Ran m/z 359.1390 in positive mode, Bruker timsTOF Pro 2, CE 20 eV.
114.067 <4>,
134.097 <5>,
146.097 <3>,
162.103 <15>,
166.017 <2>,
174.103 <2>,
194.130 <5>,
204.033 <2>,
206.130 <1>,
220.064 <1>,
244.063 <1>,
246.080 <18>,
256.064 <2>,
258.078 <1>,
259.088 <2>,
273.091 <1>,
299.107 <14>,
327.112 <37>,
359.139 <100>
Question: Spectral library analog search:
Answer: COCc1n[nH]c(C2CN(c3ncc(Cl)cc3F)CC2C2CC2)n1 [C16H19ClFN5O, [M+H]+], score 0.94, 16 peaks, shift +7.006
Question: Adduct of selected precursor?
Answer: [M+H]+
Question: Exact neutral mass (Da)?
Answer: 358.1309
Question: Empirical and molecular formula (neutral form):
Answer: C17H19ClN6O
Question: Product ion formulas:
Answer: 327.112 C16H16ClN6+, 246.080 C13H13ClN3+, 162.103 C9H12N3+
Question: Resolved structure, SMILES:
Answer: COCc1n[nH]c(C2CN(c3ccc(Cl)c(C#N)n3)CC2C2CC2)n1
